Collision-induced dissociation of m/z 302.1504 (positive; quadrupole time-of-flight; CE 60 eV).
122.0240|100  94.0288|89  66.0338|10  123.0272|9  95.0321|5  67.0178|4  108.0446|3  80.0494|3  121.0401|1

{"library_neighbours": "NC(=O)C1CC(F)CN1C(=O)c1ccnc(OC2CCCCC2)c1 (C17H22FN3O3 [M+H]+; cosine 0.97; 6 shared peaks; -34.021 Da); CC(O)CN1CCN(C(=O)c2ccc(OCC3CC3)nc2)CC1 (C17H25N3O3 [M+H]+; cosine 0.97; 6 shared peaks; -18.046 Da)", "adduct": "[M+H]+", "candidate_formulas": "C16H19N3O3 (+1.6 ppm), C10H20N7O2P (+5.0 ppm), C11H19F4N3O2 (+5.9 ppm), C10H21F2N3O5 (-6.0 ppm), C12H25ClFNO4 (-8.3 ppm); 31 CHNOPSFCl formulas within 10 ppm", "formula": "C16H19N3O3", "smiles": "Cc1ccc(O)c(NC(=O)c2cccn(CC(C)C)c2=O)n1"}
